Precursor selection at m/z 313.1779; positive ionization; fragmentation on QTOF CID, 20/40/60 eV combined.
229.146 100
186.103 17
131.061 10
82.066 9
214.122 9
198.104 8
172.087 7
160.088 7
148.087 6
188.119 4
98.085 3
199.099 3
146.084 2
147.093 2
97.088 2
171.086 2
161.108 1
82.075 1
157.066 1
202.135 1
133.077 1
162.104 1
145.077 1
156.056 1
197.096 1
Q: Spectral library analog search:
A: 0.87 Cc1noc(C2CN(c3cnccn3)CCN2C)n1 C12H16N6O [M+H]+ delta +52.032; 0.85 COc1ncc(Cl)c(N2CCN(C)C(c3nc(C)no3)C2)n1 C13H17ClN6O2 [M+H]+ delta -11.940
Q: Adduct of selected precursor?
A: [M+H]+
Q: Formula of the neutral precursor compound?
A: C16H20N6O
Q: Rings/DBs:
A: 10
Q: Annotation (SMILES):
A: Cc1cc(C)c(C#N)c(N2CCN(C)C(c3nc(C)no3)C2)n1
